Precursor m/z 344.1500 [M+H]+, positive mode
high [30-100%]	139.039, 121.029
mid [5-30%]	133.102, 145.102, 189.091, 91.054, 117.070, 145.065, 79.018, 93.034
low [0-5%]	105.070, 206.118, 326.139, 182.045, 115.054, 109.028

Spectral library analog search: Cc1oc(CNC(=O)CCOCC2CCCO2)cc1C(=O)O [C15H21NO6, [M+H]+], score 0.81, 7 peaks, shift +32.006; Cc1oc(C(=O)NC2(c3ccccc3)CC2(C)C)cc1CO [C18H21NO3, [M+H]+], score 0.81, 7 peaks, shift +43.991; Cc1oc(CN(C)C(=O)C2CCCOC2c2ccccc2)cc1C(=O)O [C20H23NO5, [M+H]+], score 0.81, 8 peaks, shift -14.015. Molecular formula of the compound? C19H21NO5. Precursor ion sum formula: C19H22NO5+. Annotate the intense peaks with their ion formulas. 189.091 C12H13O2+; 145.102 C11H13+; 139.039 C7H7O3+; 133.102 C10H13+; 121.029 C7H5O2+. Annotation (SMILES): Cc1oc(CNC(=O)C2CCCOC2c2ccccc2)cc1C(=O)O. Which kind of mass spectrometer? Bruker timsTOF Pro 2. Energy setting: stepped 20/40/60 eV. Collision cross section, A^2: 180.2.
